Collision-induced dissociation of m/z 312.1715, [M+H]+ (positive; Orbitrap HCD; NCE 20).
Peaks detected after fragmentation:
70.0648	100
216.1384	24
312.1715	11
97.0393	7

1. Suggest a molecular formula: C18H21N3O2
2. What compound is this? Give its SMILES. C1(Oc2ncccn2)CCN(C(=O)CCc2cccc(C)c2)C1
